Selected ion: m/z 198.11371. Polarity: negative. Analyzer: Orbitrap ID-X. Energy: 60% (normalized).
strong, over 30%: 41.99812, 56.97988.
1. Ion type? [M-H]-
2. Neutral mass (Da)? 199.1208
3. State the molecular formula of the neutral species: C10H17NO3
4. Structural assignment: CC(C)CC1CC(C(=O)O)CC(=O)N1
